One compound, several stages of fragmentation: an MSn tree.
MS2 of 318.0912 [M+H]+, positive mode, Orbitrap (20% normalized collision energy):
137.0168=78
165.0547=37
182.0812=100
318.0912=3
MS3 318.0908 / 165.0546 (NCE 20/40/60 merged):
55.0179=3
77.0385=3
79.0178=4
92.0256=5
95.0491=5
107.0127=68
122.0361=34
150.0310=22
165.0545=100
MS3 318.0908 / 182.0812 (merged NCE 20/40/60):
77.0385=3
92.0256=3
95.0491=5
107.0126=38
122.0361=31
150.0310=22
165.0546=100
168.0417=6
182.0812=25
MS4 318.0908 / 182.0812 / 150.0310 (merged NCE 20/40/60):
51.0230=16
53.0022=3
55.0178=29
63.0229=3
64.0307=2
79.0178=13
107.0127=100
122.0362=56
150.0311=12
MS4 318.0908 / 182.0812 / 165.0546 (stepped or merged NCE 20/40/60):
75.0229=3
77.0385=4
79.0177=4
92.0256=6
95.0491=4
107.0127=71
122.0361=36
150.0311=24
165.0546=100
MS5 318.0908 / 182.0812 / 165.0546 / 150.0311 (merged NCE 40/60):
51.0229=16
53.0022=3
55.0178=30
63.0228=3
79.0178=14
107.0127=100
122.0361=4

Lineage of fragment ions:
C15H16N3O3S+, minus C6H7N3S gives C9H9O3+
C15H16N3O3S+, minus C6H4N2S gives C9H12NO3+, minus CH6N gives C8H6O3+
C15H16N3O3S+, minus C6H4N2S gives C9H12NO3+, minus H3N gives C9H9O3+, minus CH3 gives C8H6O3+
Which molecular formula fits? C15H15N3O3S. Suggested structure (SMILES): COc1cccc(OC)c1C(=O)NC(=S)Nc1cccnc1. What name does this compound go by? 2,6-dimethoxy-N-(pyridin-3-ylcarbamothioyl)benzamide.
